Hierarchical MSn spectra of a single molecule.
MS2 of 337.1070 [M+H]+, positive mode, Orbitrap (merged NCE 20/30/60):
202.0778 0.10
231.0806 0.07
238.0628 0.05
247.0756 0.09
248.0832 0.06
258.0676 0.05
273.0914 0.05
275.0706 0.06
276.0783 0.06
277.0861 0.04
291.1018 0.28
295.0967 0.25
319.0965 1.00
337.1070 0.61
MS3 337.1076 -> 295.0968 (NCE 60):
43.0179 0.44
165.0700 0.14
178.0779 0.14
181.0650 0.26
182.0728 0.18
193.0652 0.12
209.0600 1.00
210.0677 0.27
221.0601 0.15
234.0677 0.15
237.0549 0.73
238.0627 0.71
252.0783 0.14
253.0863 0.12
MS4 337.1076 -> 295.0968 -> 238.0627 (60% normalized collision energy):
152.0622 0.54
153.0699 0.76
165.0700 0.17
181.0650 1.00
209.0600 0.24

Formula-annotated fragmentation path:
C20H17O5+ -(C2H2O)-> C18H15O4+ -(C3H5O)-> C15H10O3+
Molecular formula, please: C20H16O5
Where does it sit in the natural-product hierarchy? Polyketides > Polycyclic aromatic polyketides > Angucyclines
Candidate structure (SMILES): COc1cccc2c1C(=O)c1ccc3c(c1C2=O)C(=O)CC(C)(O)C3
Compound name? 8-O-methyltetrangomycin
